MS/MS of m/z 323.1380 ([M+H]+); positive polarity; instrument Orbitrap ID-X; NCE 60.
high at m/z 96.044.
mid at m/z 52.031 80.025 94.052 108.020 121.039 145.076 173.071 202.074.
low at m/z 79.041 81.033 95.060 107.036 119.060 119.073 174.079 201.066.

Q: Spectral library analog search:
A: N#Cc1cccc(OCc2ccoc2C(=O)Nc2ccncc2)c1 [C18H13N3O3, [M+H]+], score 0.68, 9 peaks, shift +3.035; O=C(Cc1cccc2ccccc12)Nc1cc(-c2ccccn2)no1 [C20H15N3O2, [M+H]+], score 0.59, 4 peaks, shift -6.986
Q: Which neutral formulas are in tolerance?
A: C13H19N6O2P (0.0 ppm), C19H18N2O3 (-3.2 ppm), C9H19ClF4N6 (+3.5 ppm), C17H17F3N2O (+4.4 ppm); 24 CHNOPSFCl formulas within 5 ppm
Q: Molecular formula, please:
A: C19H18N2O3
Q: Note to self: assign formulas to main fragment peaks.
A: 202.074 C11H10N2O2+; 108.020 C6H4O2+; 96.044 C5H6NO+
Q: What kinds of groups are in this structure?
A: amide, benzene ring, pyridine, furan
Q: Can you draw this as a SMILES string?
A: Cc1ccc(C)c(OCc2ccc(C(=O)Nc3ccncc3)o2)c1
